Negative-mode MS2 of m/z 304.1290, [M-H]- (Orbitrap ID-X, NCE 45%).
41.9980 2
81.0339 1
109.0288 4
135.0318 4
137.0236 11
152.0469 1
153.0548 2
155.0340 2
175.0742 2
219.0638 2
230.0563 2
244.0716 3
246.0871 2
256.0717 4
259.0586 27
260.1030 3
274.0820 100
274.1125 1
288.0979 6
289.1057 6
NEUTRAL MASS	305.1376
FORMULA	C15H19N3O4
FRAGMENTS	289.1057 C14H15N3O4-; 288.0979 C14H14N3O4-; 274.0820 C13H12N3O4-
GROUPS	amide; methoxy; benzene ring; pyrazole
SMILES	c1c(C)nn(C)c1NC(=O)c1cc(OC)c(OC)c(OC)c1
